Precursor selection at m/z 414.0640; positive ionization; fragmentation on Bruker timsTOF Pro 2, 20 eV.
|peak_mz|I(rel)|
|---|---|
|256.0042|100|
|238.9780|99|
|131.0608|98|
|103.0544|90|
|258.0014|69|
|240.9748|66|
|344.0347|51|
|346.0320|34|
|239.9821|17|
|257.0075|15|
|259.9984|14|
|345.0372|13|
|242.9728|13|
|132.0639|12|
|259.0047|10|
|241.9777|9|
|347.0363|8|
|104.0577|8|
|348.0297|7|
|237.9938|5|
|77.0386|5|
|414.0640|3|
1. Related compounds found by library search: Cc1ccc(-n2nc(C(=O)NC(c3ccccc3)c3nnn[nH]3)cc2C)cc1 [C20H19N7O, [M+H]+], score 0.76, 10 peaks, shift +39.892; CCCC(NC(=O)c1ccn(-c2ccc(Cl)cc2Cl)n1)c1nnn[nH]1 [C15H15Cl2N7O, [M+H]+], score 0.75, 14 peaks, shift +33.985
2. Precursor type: [M+H]+
3. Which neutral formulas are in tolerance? C14H14ClFN7O3P (-0.3 ppm), C18H13Cl2N7O (+2.1 ppm), C16H14F3N5OS2 (-6.0 ppm), C11H17F5N3O4PS (-7.3 ppm); 235 CHNOPSFCl formulas within 10 ppm
4. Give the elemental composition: C18H13Cl2N7O
5. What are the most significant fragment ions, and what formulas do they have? 344.0347 C17H12Cl2N3O+; 256.0042 C10H8Cl2N3O+; 238.9780 C10H5Cl2N2O+; 237.9938 C10H6Cl2N3+; 77.0386 C6H5+
6. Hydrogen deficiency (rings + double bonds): 15
7. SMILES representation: O=C(NC(c1ccccc1)c1nn[nH]n1)c1ccn(-c2ccc(Cl)cc2Cl)n1
8. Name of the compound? 1-(2,4-dichlorophenyl)-N-[phenyl(1H-1,2,3,4-tetrazol-5-yl)methyl]-1H-pyrazole-3-carboxamide
